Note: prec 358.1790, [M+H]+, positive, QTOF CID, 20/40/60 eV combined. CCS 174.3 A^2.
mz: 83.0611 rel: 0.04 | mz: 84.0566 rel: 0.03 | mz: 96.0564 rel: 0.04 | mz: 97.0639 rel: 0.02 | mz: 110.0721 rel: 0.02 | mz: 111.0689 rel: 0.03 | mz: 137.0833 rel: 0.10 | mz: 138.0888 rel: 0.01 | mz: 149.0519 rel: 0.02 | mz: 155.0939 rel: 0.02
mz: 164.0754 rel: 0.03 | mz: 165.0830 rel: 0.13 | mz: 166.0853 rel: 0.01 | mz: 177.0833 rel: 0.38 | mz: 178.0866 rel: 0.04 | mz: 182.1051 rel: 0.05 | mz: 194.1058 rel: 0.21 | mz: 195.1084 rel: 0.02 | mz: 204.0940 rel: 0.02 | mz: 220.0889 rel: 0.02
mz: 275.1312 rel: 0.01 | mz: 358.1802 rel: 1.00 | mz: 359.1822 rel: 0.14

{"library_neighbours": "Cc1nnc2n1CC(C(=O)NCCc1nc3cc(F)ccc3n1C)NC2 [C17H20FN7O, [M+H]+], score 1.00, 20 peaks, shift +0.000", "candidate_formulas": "C17H20FN7O (+1.1 ppm), C20H19N7 (+4.3 ppm), C14H32NO5PS (-6.0 ppm), C18H25F2NO4 (-9.6 ppm); 53 CHNOPSFCl formulas within 10 ppm", "formula": "C17H20FN7O", "precursor_ion": "C17H21FN7O+", "fragments": "194.1058 C8H12N5O+, 182.1051 C7H12N5O+, 177.0833 C10H10FN2+, 165.0830 C9H10FN2+, 83.0611 C4H7N2+", "smiles": "Cc1nnc2n1CC(C(=O)NCCc1nc3c(F)cccc3n1C)NC2"}
